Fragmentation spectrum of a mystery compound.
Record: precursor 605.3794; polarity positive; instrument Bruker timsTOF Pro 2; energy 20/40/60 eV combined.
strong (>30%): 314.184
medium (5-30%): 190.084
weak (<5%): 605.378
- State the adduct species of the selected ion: [2M+Na]+
- Assigned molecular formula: C16H25N3O2
- Assigned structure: CCC(=O)N1CCCCC1c1nc(C2CCCCC2)no1
